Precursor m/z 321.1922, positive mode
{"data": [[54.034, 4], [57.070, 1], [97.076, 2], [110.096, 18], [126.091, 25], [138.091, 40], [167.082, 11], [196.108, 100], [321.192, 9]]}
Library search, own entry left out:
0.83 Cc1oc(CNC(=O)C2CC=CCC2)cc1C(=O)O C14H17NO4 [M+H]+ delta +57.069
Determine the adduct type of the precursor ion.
[M+H]+
Determine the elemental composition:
C16H24N4O3
Mass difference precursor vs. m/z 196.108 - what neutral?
C7H11NO
Detected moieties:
imide, tertiary amine, urea, piperazine
Inferred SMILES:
CCN1C(=O)C2CN(Cc3nc(C(C)(C)C)co3)CCN2C1=O
MS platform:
Orbitrap ID-X
CE:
30% (normalized)
